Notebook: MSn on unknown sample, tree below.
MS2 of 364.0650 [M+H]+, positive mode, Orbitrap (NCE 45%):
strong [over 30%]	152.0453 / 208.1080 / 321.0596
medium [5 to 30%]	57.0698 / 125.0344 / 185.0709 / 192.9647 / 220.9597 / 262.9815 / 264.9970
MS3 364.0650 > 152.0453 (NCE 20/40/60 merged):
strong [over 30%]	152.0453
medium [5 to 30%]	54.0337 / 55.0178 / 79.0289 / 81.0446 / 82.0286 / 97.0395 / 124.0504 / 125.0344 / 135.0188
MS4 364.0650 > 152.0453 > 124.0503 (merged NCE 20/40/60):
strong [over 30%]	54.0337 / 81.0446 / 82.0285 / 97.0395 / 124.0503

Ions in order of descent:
C16H19BrN3O2+ -(C10H13Br)-> C6H6N3O2+ -(CO)-> C5H6N3O+
1. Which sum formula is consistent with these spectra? C16H18BrN3O2
2. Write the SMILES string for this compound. CC(C)CN1CC2=C(C1=O)C(c1ccc(Br)cc1)NC(=O)N2
